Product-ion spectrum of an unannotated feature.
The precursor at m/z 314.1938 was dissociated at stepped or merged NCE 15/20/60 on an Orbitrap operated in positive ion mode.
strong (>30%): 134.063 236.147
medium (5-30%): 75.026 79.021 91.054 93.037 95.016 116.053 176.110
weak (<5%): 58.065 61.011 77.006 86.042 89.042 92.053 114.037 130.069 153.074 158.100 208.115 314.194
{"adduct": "[M+H]+", "fragments": "236.147 C13H22NOSi+, 58.065 C3H8N+", "formula": "C19H27NOSi", "smiles": "CC(C)(C)[Si](OCCCN)(c1ccccc1)c1ccccc1"}
